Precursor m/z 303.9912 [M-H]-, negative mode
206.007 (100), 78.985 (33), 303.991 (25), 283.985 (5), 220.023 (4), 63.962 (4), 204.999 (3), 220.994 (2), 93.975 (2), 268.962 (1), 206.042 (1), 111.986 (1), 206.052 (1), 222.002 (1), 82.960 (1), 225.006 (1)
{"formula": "C11H9F2NO3S2", "fragments": "283.985 C11H7FNO3S2-, 206.007 C10H5FNOS-, 204.999 C10H4FNOS-, 78.985 CH3O2S-, 63.962 O2S-", "neutral_losses": "FH (hydrogen fluoride) to 283.985", "groups": "sulfonamide, benzene ring, thiophene, aryl fluoride", "smiles": "CS(=O)(=O)Nc1sccc1Oc1ccc(F)cc1F", "instrument": "Orbitrap ID-X", "collision_energy": "20% (normalized)"}
